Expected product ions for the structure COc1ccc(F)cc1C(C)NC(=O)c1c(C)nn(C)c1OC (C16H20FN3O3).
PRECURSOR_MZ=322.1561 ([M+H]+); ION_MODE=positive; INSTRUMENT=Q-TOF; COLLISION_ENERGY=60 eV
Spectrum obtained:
**30-100%** 77.0390	103.0552	109.0458	111.0561	112.0638	138.0458
**5-30%** 83.0608	84.0447	93.0453	97.0431	123.0613	125.0714	127.0876	137.0389	138.0671	153.0678
CCS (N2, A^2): 176.7
